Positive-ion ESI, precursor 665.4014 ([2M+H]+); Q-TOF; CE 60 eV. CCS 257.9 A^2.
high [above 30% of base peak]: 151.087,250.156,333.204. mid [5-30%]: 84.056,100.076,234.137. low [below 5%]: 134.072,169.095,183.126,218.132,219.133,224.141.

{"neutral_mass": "332.1961", "formula": "C16H24N6O2", "precursor_ion": "C32H49N12O4+", "rdbe": "8", "smiles": "C1C(OC)CC(c2nncn2C)N1C(=O)c1cc(C(C)(C)C)n[nH]1"}
